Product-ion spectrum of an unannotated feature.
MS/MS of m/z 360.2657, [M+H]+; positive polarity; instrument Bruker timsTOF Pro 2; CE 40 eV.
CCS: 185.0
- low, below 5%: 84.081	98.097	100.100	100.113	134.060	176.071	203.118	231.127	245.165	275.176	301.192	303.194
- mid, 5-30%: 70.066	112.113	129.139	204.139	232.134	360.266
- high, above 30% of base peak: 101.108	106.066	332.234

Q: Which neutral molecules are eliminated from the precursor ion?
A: C2H4 (ethylene) to 332.234
Q: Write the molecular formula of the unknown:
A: C21H33N3O2
Q: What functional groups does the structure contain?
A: amide, tertiary amine, benzene ring, pyrrolidine
Q: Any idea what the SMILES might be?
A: N(C)(CC)C1CCN(C(=O)Cc2ccc(NC(=O)CC(C)(C)C)cc2)C1
